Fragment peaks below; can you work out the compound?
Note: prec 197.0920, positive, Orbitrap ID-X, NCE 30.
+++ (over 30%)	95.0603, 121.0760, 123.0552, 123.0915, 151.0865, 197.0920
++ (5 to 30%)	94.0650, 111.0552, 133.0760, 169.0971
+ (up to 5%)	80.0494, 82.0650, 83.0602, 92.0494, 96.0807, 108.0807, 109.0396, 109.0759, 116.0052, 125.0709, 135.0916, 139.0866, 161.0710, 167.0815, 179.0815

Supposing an [M+H]+ ion, M works out to 197.0920 - 1.0073 = 196.0847 Da.
Formula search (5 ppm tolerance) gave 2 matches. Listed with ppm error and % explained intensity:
C9H12N2O3 -0.4 ppm, 99%
C7H14F2N2S +0.8 ppm, 2%
Discriminating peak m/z 151.0865: C9H12N2O3 explains as C8H11N2O+; C7H14F2N2S has no candidate.
Final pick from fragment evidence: C9H12N2O3, at -0.4 ppm, RDBE 5.
Main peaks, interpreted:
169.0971 C8H13N2O2+, loss of carbon monoxide (CO)
151.0865 C8H11N2O+, loss of formic acid (or H2O + CO) (CH2O2)
133.0760 C8H9N2+, loss of CH4O3
123.0915 C7H11N2+, loss of C2H2O3
123.0552 C6H7N2O+, loss of C3H6O2
121.0760 C7H9N2+, loss of C2H4O3
95.0603 C5H7N2+, loss of C4H6O3
The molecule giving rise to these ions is Cn1cc(C2CCOC2C(=O)O)cn1 (C9H12N2O3).
